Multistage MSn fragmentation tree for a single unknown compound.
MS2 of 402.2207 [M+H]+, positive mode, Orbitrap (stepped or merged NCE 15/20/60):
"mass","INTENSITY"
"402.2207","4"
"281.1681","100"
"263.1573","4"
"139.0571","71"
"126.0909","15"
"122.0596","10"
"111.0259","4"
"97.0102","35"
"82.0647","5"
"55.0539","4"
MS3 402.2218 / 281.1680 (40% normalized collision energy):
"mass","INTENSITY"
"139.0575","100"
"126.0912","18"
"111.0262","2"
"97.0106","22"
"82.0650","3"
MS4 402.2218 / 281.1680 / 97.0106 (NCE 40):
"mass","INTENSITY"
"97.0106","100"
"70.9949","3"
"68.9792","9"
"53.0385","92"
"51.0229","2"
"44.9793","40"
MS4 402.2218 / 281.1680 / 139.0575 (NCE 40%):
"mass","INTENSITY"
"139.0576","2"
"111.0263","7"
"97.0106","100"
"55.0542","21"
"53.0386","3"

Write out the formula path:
C22H32N3O2S+, minus C7H7NO gives C15H25N2OS+, minus C10H20N2O gives C5H5S+
C22H32N3O2S+, minus C7H7NO gives C15H25N2OS+, minus C7H14N2O gives C8H11S+
1. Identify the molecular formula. C22H31N3O2S
2. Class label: N-acylpiperidines
3. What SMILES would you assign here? Cc1cc(C)c(C(=O)N2CCC(CC(=O)NC(c3cccs3)C(C)C)CC2)[nH]1
4. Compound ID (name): 2-[1-(3,5-DIMETHYL-1H-PYRROLE-2-CARBONYL)PIPERIDIN-4-YL]-N-[2-METHYL-1-(THIOPHEN-2-YL)PROPYL]ACETAMIDE
